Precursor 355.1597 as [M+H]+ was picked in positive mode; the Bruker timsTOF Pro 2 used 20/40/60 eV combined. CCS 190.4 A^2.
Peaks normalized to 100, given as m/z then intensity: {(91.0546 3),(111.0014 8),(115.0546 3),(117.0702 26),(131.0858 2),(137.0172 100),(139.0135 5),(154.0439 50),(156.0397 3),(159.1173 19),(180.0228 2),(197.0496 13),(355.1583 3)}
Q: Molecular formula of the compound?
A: C19H22N4OS
Q: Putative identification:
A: 1-(4,4-dimethyl-1,2,3,4-tetrahydronaphthalen-1-yl)-3-({imidazo[2,1-b][1,3]thiazol-6-yl}methyl)urea
Q: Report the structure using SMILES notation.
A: CC1(C)CCC(NC(=O)NCc2cn3ccsc3n2)c2ccccc21
